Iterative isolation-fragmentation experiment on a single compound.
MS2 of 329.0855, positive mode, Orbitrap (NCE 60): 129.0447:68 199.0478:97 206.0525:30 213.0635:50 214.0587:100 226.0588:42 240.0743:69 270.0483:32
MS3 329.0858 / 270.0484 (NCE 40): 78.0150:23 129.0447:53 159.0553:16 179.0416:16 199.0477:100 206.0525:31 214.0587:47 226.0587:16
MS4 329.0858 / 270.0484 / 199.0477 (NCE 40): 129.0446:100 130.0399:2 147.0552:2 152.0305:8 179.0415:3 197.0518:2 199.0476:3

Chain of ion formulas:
C13H12F3N4O3+, minus C2H5NO gives C11H7F3N3O2+, minus C2HNO2 gives C9H6F3N2+
Question: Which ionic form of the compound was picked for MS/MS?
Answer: [M+H]+
Question: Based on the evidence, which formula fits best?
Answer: C13H11F3N4O3
Question: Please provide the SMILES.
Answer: NC(=O)CC(Nc1nc(C(F)(F)F)nc2ccccc12)C(=O)O
Question: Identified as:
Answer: 3-carbamoyl-2-{[2-(trifluoromethyl)quinazolin-4-yl]amino}propanoic acid
